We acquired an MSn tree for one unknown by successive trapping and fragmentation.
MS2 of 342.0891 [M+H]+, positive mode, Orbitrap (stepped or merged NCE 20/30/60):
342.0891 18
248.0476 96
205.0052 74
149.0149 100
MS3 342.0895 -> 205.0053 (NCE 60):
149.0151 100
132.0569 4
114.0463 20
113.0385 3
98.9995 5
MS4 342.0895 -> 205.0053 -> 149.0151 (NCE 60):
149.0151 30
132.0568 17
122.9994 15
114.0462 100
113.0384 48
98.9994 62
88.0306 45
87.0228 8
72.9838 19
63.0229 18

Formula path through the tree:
C19H17ClNO3+ -(C8H11NO)-> C11H6ClO2+ -(C2O2)-> C9H6Cl+
1. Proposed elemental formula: C19H16ClNO3
2. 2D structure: O=C(NCCOc1ccccc1)c1ccc(-c2ccc(Cl)cc2)o1
3. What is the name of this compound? 5-(4-chlorophenyl)-N-(2-phenoxyethyl)furan-2-carboxamide
